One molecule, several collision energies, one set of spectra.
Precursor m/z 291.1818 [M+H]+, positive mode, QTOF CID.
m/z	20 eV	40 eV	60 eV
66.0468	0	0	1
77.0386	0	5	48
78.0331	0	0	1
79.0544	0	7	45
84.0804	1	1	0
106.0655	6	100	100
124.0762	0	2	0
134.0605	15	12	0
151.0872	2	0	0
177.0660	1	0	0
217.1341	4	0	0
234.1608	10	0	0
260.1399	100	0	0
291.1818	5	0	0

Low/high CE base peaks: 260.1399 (C14H18N3O2+) / 106.0655 (C7H8N+).
Fragments	260.1399 C14H18N3O2+, 234.1608 C13H20N3O+, 134.0605 C8H8NO+, 106.0655 C7H8N+, 77.0386 C6H5+
Formula	C15H22N4O2
Smiles	CNC(=O)NC1CCN(C(=O)c2ncc(C)cc2C)CC1
